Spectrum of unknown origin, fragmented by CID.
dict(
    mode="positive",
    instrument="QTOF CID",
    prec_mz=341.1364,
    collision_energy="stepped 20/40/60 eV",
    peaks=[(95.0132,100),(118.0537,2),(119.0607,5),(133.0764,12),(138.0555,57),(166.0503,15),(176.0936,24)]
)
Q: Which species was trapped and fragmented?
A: [M+H]+
Q: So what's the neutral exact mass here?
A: 340.1284
Q: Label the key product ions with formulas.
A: 176.0936 C8H10N5+; 166.0503 C8H8NO3+; 138.0555 C7H8NO2+; 133.0764 C8H9N2+; 95.0132 C5H3O2+
Q: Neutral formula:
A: C16H16N6O3
Q: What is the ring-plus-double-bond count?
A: 12
Q: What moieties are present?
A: amide; benzene ring; furan
Q: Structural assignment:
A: CC(NC(=O)c1ccco1)C(=O)Nc1cccc(-c2nnnn2C)c1
